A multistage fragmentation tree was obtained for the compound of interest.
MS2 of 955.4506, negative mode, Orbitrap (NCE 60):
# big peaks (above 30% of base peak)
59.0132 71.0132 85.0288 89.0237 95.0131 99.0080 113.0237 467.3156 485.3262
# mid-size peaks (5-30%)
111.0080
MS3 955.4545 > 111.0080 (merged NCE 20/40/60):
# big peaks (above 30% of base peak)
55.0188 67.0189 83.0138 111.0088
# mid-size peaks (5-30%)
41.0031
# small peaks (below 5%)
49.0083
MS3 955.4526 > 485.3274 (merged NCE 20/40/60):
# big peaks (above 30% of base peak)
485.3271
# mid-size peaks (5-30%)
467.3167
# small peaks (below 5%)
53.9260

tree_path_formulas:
C47H71O20- -(C42H68O17)-> C5H3O3-
C47H71O20- -(C17H26O15)-> C30H45O5-
Anyone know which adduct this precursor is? [M-H]-
Molecular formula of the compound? C47H72O20
Write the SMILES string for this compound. CC1(C)CCC2(C(=O)OC3OC(CO)C(O)C(O)C3O)CCC3(C)C(=CCC4C5(C)CC(O)C(OC6OC(C(=O)O)C(O)C(OC7OCC(O)C(O)C7O)C6O)C(C)(C=O)C5CCC43C)C2C1
Exam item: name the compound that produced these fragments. Celosin H
